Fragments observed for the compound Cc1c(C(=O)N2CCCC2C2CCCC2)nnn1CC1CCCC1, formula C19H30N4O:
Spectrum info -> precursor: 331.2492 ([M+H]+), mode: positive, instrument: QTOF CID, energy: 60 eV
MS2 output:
77.0394/18%
79.0550/33%
81.0705/41%
83.0862/100%
84.0452/17%
91.0549/18%
93.0708/12%
110.0356/19%
Collision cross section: 185.9
